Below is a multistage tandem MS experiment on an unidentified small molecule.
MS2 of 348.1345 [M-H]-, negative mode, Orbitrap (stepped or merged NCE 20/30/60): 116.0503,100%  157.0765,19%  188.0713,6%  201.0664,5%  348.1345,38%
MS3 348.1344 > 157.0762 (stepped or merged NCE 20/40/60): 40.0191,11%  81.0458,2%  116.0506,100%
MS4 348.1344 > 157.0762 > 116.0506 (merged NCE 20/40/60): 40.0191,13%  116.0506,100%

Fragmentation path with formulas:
C20H18N3O3- -(C10H9NO3)-> C10H9N2- -(C2H3N)-> C8H6N-
FORMULA	C20H19N3O3
NAME	ETHYL 3-(3-METHYL-1-PHENYL-1H-PYRAZOLE-5-AMIDO)BENZOATE
SMILES	CCOC(=O)c1cccc(NC(=O)c2cc(C)nn2-c2ccccc2)c1
